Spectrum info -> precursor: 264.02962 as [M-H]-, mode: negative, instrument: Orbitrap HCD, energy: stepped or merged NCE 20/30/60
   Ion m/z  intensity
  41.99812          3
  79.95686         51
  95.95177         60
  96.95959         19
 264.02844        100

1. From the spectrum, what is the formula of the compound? C7H11N3O6S
2. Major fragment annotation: 96.95959 HO4S-; 95.95177 O4S-; 79.95686 O3S-
3. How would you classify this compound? Organic acids and derivatives > Carboxylic acids and derivatives > Amino acids, peptides, and analogues
4. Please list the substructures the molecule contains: amide; urea; piperidine
5. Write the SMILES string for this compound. NC(=O)C1CCC2CN1C(=O)N2OS(=O)(=O)O
6. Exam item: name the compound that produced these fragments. Avibactam
